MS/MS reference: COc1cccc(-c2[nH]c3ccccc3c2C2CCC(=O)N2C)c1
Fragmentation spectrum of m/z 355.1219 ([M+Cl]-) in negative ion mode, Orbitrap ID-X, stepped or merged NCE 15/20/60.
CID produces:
30-100%	246.0905 319.1434
5-30%	232.0753 262.1215
